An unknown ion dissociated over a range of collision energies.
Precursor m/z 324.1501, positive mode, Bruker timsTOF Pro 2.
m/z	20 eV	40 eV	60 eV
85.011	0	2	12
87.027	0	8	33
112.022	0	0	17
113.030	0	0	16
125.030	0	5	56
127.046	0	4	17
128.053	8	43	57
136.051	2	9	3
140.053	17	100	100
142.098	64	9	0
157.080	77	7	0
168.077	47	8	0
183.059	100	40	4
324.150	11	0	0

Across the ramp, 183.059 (C8H11N2OS+) is the base peak at the low end and 140.053 (C7H10NS+) at the high end.
Precursor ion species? [M+H]+. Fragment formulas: 183.059 C8H11N2OS+; 168.077 C7H10N3O2+; 157.080 C7H13N2S+; 142.098 C6H12N3O+; 140.053 C7H10NS+; 128.053 C6H10NS+; 127.046 C6H9NS+; 125.030 C6H7NS+. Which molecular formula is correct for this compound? C14H21N5O2S. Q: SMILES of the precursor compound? CCc1cnc(CCNC(=O)Nc2cnn(CCOC)c2)s1.
